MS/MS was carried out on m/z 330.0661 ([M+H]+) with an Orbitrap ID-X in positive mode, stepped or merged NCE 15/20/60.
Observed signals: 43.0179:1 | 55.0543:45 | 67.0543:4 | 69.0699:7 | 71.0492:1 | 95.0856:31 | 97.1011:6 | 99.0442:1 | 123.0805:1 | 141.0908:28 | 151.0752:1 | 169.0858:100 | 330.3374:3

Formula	C15H17Cl2NO3
Smiles	CC1CC(CC(C)C(=O)Nc2cc(Cl)ccc2Cl)C(=O)O1
